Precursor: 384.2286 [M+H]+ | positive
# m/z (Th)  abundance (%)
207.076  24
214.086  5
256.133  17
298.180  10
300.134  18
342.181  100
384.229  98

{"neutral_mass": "383.2209", "formula": "C22H29N3O3", "groups": "amide, benzene ring", "smiles": "CC(Oc1ccc(C(=O)Nc2c(C(C)C)cccc2C(C)C)cc1)C(=O)NN", "instrument": "Orbitrap ID-X", "collision_energy": "20% (normalized)"}
